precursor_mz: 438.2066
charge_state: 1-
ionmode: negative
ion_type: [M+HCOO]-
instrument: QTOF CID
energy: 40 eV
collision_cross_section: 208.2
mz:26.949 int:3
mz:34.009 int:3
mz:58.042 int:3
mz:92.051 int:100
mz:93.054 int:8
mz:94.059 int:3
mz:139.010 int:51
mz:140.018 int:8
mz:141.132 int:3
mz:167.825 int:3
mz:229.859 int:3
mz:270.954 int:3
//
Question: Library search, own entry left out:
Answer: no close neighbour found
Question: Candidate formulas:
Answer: C12H27N9O6 (-0.1 ppm), C20H31N3O3S (-0.5 ppm), C12H30ClF2N7O3 (+4.4 ppm), C20H28FN3O4 (+5.1 ppm), C15H31N5O5S (+9.7 ppm); 60 CHNOPSFCl formulas within 10 ppm
Question: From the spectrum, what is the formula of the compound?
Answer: C20H31N3O3S
Question: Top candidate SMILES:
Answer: O=S1(=Nc2ccccc2)CCC2(CC1)CN(CC(=O)NCC(C)C)CCO2
Question: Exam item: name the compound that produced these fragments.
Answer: N-(2-methylpropyl)-2-[9-oxo-9-(phenylimino)-1-oxa-9lambda6-thia-4-azaspiro[5.5]undecan-4-yl]acetamide
